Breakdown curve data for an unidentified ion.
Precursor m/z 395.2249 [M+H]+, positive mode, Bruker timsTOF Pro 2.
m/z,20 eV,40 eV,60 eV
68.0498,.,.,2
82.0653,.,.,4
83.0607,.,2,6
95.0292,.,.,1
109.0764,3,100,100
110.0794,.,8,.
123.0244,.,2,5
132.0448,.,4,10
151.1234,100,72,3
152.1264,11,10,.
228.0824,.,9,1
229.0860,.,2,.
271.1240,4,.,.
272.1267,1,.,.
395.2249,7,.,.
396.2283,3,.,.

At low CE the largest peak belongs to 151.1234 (C9H15N2+); by high CE, 109.0764 (C6H9N2+) is largest.
Fragment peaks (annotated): 151.1234 C9H15N2+; 109.0764 C6H9N2+. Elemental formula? C23H27FN4O. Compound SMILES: Cc1c(C(C)NCc2cccc(NC(=O)c3ccc(F)cc3)c2)cnn1C(C)C.
